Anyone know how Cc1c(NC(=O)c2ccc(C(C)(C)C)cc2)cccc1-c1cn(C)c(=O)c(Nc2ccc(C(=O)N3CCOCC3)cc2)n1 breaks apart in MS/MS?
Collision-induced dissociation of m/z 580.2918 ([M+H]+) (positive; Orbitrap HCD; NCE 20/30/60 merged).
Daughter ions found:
57.070   33, 70.029   43, 91.054   48, 105.070   51, 118.078   34, 145.065   64, 146.073   90, 148.039   22, 159.080   45, 161.096   1000, 449.198   27, 465.229   94, 493.225   47, 511.234   430, 580.290   48
